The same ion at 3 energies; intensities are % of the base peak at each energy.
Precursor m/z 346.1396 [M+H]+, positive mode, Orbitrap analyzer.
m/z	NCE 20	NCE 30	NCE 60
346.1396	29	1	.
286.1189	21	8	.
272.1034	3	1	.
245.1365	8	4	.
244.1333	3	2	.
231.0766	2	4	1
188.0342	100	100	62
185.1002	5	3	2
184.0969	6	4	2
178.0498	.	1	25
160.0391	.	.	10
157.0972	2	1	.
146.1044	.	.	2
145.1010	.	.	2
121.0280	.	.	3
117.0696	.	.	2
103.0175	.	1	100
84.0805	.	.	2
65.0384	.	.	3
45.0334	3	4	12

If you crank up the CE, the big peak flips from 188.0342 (C10H6NO3+) to 103.0175 (C7H3O+).
So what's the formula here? C17H19N3O5. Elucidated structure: O=C(c1ccc2c(c1)C(=O)N(C)C2=O)N1CCN(C(=O)COC)CC1.
